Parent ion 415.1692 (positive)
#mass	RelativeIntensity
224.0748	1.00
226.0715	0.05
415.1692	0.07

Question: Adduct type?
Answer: [M+H]+
Question: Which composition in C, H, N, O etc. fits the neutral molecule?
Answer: C22H26N2O4S
Question: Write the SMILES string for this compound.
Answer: COc1ccc2c(c1)CCCN2C(=O)C1CCCCN1S(=O)(=O)c1ccccc1
Question: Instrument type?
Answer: Bruker timsTOF Pro 2
Question: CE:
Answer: 20 eV
Question: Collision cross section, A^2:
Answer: 191.5
